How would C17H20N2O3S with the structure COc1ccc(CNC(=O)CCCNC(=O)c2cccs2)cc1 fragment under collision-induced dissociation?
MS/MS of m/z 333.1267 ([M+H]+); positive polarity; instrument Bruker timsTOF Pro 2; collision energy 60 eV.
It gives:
**FAINT, up to 5%** 106.042
**MODERATE, 5 to 30%** 110.991 91.055 78.047 77.039
**INTENSE, over 30%** 121.065
